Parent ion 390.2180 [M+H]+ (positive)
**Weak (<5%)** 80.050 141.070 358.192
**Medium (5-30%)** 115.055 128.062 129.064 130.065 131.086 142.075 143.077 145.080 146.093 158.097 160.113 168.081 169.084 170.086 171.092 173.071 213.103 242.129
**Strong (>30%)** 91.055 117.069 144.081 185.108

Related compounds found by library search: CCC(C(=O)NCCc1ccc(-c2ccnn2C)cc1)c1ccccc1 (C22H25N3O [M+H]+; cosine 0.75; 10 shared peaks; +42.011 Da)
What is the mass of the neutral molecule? 389.2103
What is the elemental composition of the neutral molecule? C24H27N3O2
Indicative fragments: 91.055 = benzyl/tropylium
Best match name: 2-[4-(3,5-dimethyl-1H-pyrazol-1-yl)phenyl]-1-[3-(hydroxymethyl)-3-phenylpyrrolidin-1-yl]ethan-1-one
Which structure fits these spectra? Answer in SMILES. Cc1cc(C)n(-c2ccc(CC(=O)N3CCC(CO)(c4ccccc4)C3)cc2)n1
Instrument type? Bruker timsTOF Pro 2
Which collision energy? 60 eV
Collision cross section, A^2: 193.9
